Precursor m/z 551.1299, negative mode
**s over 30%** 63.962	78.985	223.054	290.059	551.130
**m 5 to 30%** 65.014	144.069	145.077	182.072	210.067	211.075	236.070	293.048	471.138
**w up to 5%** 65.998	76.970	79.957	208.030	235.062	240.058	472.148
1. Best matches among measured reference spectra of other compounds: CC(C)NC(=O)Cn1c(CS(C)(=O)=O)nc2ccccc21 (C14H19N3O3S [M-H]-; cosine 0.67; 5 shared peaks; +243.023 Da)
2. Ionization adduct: [M-H]-
3. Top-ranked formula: C26H22F2N6O4S
4. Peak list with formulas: 471.138 C25H17F2N6O2-, 145.077 C9H9N2-, 78.985 CH3O2S-, 65.014 C3HN2-, 63.962 O2S-
5. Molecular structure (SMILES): Cc1cc2cc(C(=O)c3cnn(-c4cnc(Oc5c(F)cccc5F)cc4C)c3N)[nH]c2cc1NS(C)(=O)=O
6. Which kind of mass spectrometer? Orbitrap ID-X
7. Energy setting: stepped or merged NCE 20/45/60
